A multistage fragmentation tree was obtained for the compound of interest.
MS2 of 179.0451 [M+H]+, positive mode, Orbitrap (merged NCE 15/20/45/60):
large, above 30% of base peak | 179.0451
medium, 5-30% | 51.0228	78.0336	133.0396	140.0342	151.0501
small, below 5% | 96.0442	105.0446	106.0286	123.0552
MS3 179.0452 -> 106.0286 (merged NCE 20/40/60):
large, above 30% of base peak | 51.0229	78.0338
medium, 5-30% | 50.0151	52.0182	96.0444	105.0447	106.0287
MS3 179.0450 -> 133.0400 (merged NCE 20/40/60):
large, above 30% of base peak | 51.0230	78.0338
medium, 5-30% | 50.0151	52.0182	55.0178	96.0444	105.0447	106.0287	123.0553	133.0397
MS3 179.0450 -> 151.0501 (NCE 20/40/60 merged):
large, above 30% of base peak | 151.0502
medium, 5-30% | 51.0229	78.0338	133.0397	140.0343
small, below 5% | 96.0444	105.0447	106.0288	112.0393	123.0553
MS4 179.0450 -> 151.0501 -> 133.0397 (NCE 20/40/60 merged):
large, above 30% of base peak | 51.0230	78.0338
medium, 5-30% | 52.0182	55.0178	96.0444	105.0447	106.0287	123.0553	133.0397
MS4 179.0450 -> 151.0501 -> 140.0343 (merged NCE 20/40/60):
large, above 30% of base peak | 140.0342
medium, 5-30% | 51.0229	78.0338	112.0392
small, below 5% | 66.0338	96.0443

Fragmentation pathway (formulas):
C8H7N2O3+ -(CH2O2)-> C7H5N2O+
C8H7N2O3+ -(CO)-> C7H7N2O2+ -(H2O)-> C7H5N2O+
- Empirical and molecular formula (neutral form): C8H6N2O3
- Structure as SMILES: O=C(O)c1ccc2nc(O)cn2c1
